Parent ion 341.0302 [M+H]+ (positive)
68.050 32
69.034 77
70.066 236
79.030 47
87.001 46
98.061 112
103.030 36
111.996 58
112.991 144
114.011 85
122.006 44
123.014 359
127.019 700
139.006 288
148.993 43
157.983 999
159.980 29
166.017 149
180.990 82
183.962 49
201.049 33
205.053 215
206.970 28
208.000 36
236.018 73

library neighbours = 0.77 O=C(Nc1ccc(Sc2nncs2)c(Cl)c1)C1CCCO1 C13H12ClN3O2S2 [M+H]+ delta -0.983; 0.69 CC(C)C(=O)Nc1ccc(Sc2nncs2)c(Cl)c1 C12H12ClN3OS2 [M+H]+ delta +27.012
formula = C13H13ClN4OS2
fragments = 205.053 C11H10ClN2+; 157.983 C6H5ClNS+; 123.014 C6H5NS+; 98.061 C5H8NO+; 70.066 C4H8N+
diagnostic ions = 70.066 = pyrrolinium (proline/pyrrolidine immonium)
smiles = O=C(Nc1ccc(Sc2nncs2)c(Cl)c1)C1CCNC1
instrument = Bruker timsTOF Pro 2
collision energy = 60 eV
ccs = 171.8
